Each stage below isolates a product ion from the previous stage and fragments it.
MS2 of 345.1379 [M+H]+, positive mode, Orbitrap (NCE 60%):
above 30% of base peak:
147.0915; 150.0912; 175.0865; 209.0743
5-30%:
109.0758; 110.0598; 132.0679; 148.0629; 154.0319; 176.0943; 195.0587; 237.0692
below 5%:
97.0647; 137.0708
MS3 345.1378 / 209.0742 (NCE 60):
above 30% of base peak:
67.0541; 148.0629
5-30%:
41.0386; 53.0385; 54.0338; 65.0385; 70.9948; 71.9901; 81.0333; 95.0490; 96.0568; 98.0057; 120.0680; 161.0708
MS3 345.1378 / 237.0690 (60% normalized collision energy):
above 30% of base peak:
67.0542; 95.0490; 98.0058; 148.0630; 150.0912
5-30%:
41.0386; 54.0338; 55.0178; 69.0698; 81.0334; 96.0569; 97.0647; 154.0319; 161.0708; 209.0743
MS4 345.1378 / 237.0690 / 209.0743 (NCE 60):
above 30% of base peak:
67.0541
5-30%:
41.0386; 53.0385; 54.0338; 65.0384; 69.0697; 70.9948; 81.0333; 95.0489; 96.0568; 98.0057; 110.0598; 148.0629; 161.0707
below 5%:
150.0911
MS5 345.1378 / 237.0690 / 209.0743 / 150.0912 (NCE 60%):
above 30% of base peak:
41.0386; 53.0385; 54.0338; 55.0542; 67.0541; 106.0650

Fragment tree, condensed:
C17H21N4O2S+, minus C7H8N2O gives C10H13N2OS+
C17H21N4O2S+, minus C6H8N2 gives C11H13N2O2S+, minus CO gives C10H13N2OS+, minus CHNS gives C9H12NO+
- Which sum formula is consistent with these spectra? C17H20N4O2S
- Structure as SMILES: Cc1cccnc1NC(=O)CC1CSc2nc(C(C)C)cc(=O)n21
